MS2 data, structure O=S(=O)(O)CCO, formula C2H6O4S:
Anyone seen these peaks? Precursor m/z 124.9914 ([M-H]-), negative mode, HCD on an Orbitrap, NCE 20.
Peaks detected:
moderate (5-30%)	79.957 [O3S-] 94.980 [CH3O3S-] 106.980 [C2H3O3S-]
major (30-100%)	124.991 [C2H5O4S-]
